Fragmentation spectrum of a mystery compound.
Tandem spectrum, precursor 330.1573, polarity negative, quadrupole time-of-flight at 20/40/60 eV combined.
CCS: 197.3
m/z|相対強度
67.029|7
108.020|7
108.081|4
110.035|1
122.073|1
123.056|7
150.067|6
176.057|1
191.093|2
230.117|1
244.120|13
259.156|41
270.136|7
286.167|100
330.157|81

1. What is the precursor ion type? [M-H]-
2. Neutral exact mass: 331.1644
3. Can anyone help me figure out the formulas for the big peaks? 286.167 C15H20N5O-, 270.136 C14H16N5O-, 244.120 C12H14N5O-
4. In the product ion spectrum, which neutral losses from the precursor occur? CO2 (carbon dioxide) to 286.167
5. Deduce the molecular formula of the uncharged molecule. C16H21N5O3
6. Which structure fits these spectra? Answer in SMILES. CC(C)(C(=O)O)n1cc(NC(=O)c2ccnn2C2CCCC2)cn1
